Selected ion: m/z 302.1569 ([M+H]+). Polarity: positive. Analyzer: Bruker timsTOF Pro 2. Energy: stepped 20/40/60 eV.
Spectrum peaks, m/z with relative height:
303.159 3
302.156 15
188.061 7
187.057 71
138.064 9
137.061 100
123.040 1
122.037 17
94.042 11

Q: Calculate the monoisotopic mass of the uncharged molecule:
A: 301.1489
Q: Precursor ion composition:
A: C15H22F2NO3+
Q: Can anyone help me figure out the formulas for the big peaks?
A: 187.057 C9H9F2O2+
Q: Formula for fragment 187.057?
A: C9H9F2O2+
Q: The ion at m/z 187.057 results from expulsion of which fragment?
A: C6H13NO
Q: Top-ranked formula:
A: C15H21F2NO3
Q: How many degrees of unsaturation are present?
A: 5
Q: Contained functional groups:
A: methoxy, tertiary amine, benzene ring, morpholine
Q: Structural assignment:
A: COc1cc(CN2CC(C)OC(C)C2)ccc1OC(F)F
